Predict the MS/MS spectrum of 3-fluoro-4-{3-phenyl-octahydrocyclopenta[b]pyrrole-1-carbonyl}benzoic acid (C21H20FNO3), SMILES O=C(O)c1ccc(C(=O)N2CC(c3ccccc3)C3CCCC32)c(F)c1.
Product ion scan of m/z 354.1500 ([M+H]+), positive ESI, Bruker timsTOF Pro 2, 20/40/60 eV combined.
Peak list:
83.030 = 0.09, 91.055 = 0.11, 103.055 = 0.05, 117.070 = 0.02, 128.063 = 0.04, 129.070 = 0.10, 139.019 = 0.06, 143.086 = 0.02, 166.030 = 0.02, 167.015 = 1.00, 171.117 = 0.02, 184.041 = 0.04, 196.041 = 0.02, 354.152 = 0.88
Ion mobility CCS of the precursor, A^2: 184.7
